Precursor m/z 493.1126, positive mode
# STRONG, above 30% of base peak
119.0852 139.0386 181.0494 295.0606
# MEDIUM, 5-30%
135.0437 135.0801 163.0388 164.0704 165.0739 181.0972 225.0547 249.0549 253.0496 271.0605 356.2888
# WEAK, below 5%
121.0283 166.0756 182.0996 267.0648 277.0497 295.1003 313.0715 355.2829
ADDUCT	[M+H]+
CANDIDATE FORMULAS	C26H20O10 (-0.7 ppm), C23H12N10O4 (+2.1 ppm), C12H25F4N4O8PS (-2.8 ppm), C21H24Cl2F2N2O5 (+4.7 ppm); 258 CHNOPSFCl formulas within 5 ppm
FORMULA	C26H20O10
PRECURSOR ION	C26H21O10+
FRAGMENTS	295.0606 C17H11O5+, 181.0494 C9H9O4+, 135.0437 C8H7O2+
CLASS	Phenylpropanoids and polyketides > 2-arylbenzofuran flavonoids
NP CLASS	Shikimates and Phenylpropanoids > Lignans
NAME	Salvianolic acid C
SMILES	O=C(C=Cc1ccc(O)c2oc(-c3ccc(O)c(O)c3)cc12)OC(Cc1ccc(O)c(O)c1)C(=O)O
MAIN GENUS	Salvia
INSTRUMENT	Orbitrap ID-X
COLLISION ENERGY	NCE 30%
